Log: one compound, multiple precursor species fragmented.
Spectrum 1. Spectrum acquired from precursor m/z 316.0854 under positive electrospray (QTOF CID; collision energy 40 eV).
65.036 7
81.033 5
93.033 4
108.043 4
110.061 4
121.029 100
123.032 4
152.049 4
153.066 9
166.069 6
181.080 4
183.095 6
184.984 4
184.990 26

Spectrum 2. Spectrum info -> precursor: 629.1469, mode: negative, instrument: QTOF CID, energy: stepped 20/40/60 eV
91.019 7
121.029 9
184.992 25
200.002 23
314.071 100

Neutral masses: 315.0781 from 316.0854 as [M+H]+, 315.0771 from 629.1469 as [2M-H]-.
What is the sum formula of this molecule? C13H17NO6S
What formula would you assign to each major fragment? from the [M+H]+ precursor, 184.990 C7H5O4S+; 121.029 C7H5O2+; 110.061 C6H8NO+; 93.033 C6H5O+; 81.033 C5H5O+
Which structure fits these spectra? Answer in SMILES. CC(C)CC(NS(=O)(=O)c1cccc2c1OCO2)C(=O)O
